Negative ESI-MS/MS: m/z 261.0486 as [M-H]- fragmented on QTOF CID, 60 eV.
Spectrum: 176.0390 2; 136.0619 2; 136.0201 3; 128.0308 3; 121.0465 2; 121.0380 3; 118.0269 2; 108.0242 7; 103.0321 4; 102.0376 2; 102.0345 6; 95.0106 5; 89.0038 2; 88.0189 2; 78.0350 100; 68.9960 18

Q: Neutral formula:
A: C10H9F3N2O3
Q: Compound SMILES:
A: O=C(O)CC(NC(=O)c1ccncc1)C(F)(F)F
